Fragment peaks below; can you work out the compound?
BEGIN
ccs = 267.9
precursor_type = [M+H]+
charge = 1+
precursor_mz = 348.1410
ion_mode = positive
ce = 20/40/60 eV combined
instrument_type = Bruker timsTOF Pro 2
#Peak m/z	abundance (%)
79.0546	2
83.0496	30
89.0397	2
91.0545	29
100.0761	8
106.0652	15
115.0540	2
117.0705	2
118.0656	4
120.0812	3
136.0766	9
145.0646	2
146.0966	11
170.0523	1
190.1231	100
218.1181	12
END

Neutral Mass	347.1333
Precursor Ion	C19H20F2NO3+
Formula	C19H19F2NO3
Rdbe	10
Smiles	O=C(NC1CCOCC1)C(Oc1ccc(F)c(F)c1)c1ccccc1
